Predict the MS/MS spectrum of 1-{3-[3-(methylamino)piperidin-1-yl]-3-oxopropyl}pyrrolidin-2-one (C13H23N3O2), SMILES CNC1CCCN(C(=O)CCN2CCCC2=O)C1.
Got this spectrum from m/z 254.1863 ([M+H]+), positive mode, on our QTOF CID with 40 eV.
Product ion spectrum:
70.066 = 40 / 84.082 = 231 / 98.061 = 999 / 138.092 = 85 / 140.072 = 196 / 169.135 = 35
